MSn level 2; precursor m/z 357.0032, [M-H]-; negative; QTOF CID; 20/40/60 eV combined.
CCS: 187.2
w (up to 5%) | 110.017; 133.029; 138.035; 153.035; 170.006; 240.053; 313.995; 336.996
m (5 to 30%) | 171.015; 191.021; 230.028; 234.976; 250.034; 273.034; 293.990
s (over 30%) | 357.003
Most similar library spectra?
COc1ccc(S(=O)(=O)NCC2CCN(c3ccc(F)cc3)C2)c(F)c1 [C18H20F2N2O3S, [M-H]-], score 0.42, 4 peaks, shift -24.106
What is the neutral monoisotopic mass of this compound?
358.0093
Candidate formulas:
C14H13ClFN2O2PS (-0.9 ppm), C14H15O5PS2 (+1.7 ppm), C13H11FN2O5S2 (+3.2 ppm), C16H10N2O4S2 (+6.4 ppm), C19H7ClN4S (+6.9 ppm); 163 CHNOPSFCl formulas within 10 ppm
What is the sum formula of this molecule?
C13H11FN2O5S2
Annotate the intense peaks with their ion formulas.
313.995 C12H9FNO4S2-, 293.990 C12H8NO4S2-, 153.035 C8H6FO2-
Losses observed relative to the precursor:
CHNO (isocyanic acid) to 313.995
Which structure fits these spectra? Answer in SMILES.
c1cc(C(=O)OC)cc(F)c1S(=O)(=O)Nc1ccsc1C(N)=O
